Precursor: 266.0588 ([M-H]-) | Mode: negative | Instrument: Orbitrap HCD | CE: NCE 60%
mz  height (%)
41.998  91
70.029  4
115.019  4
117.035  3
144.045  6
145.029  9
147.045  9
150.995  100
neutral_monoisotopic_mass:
267.0662
Possible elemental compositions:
C11H16ClF2NS (+0.3 ppm), C13H14ClNO3 (-0.5 ppm), C9H15FNO5P (-4.2 ppm), C10H15ClFNO4 (-4.8 ppm); 16 CHNOPSFCl formulas within 5 ppm
What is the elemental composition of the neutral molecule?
C13H14ClNO3
Which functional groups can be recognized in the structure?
amide, alcohol, benzene ring, furan, aryl chloride
Exam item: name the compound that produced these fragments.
7-chloro-N-(2-hydroxy-2-methylpropyl)-1-benzofuran-4-carboxamide
Structure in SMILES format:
CC(C)(O)CNC(=O)c1ccc(Cl)c2occc12
